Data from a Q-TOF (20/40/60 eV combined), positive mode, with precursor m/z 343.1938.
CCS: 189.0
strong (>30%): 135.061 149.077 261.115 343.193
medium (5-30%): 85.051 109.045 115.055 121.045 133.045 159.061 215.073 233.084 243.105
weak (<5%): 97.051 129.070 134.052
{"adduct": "[M+H]+", "formula": "C19H23FN4O", "groups": "amide, benzene ring, aryl fluoride", "smiles": "O=C(Nc1ncn(C2CCCCC2)n1)C1(c2cccc(F)c2)CCC1"}
